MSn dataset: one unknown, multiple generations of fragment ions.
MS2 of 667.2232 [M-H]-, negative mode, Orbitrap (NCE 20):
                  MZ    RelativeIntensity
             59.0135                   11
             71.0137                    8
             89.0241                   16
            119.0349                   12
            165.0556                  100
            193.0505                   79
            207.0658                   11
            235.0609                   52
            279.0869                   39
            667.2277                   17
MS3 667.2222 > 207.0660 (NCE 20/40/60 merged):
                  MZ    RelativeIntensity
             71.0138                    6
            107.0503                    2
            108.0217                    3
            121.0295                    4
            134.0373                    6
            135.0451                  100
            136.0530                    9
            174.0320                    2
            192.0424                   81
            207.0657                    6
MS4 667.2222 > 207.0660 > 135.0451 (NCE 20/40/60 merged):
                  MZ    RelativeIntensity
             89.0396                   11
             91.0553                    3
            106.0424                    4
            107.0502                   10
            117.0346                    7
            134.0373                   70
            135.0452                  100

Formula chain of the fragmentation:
C31H39O16- -(C20H28O12)-> C11H11O4- -(C3H4O2)-> C8H7O2-
Question: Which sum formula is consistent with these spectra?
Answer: C31H40O16
Question: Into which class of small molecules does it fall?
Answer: Prenol lipids / Terpene glycosides
Question: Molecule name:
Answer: Scropheanoside I
Question: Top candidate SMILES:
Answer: COc1ccc(C=CC(=O)OC2C(C)OC(OC3C=C(CO)C4C(OC5OC(CO)C(O)C(O)C5O)OC=CC34)C(O)C2O)cc1O
